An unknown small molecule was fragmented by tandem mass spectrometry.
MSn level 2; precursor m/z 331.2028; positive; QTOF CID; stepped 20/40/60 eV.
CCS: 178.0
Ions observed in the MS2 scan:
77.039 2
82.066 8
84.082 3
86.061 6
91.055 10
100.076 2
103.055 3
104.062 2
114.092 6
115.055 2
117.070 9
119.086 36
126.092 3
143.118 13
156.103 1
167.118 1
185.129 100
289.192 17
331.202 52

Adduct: [M+H]+
Formula: C19H26N2O3
Groups: amide, benzene ring, piperidine, morpholine
Smiles: CCc1ccccc1CC(=O)N1CCC2OCCN(C(C)=O)C2C1
Name: 1-{4-acetyl-octahydro-2H-pyrido[4,3-b][1,4]oxazin-6-yl}-2-(2-ethylphenyl)ethan-1-one
